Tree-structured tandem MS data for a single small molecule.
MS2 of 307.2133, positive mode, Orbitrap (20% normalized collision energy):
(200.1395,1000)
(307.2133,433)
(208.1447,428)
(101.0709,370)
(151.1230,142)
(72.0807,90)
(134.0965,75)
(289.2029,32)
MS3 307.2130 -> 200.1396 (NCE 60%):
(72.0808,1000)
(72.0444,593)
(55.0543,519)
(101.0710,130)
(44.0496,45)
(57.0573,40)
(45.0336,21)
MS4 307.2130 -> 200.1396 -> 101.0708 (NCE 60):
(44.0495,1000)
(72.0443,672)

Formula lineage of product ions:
C16H27N4O2+ -(C7H9N)-> C9H18N3O2+ -(C5H9NO)-> C4H9N2O+
1. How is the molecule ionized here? [M+H]+
2. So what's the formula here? C16H26N4O2
3. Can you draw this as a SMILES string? CC(C)C(N)C(=O)NCC(=O)NCCN(C)c1ccccc1
